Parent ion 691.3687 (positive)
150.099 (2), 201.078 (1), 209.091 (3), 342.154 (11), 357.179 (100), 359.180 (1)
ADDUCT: [2M+Na]+
FORMULA: C18H26N2O4
SMILES: COc1ccc(C)cc1C(C)NC(=O)CCC(=O)N1CCOCC1
INSTRUMENT: Bruker timsTOF Pro 2
COLLISION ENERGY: 60 eV
CCS: 260.0
